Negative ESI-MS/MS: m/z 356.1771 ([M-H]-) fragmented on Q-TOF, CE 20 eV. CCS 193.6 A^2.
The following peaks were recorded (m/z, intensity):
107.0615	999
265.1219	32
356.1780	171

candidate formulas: C23H23N3O (+0.7 ppm), C14H26F3N3O4 (-8.9 ppm), C12H29Cl2N7O (+9.3 ppm); 45 CHNOPSFCl formulas within 10 ppm
formula: C23H23N3O
smiles: Cc1cc(NC(=O)N2CCc3ccccc3C2Cc2ccccc2)ccn1
